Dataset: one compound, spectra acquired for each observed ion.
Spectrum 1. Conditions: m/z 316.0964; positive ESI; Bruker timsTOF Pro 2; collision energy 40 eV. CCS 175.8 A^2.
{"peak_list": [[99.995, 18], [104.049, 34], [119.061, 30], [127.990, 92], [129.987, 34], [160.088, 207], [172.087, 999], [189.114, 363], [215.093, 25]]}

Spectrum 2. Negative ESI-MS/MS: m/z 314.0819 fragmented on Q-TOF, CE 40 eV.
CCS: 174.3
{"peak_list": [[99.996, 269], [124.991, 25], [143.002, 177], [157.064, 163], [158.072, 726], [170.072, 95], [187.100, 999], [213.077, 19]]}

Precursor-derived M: 315.0891 from 316.0964 as [M+H]+; 315.0892 from 314.0819 as [M-H]-.
1. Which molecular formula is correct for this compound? C15H14ClN5O
2. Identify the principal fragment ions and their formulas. from the [M-H]- precursor, 187.100 C10H11N4-; 170.072 C10H8N3-; 158.072 C9H8N3-; 143.002 C5H4ClN2O-; 99.996 C4H3ClN-
3. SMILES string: O=C(NCCc1nc(-c2ccccc2)n[nH]1)c1cc(Cl)c[nH]1
